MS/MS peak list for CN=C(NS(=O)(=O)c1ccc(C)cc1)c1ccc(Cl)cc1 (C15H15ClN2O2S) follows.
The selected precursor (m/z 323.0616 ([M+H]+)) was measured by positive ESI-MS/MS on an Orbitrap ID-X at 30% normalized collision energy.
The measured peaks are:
155.0160 100
119.0603 40
109.0646 21
91.0541 7
323.0624 3
